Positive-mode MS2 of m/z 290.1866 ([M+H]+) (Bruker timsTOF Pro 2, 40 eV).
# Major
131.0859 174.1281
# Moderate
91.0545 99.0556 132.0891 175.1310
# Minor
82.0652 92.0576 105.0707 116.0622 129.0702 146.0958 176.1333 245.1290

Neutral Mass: 289.1790
Candidate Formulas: C16H23N3O2 (+1.0 ppm), C9H23N9S (-1.3 ppm), C15H28ClNO2 (-5.3 ppm); 9 CHNOPSFCl formulas within 10 ppm
Formula: C16H23N3O2
Fragments: 174.1281 C12H16N+; 131.0859 C10H11+; 91.0545 C7H7+
Rdbe: 7
Smiles: CCNC(=O)NC(=O)C(C)N1CCC(c2ccccc2)C1
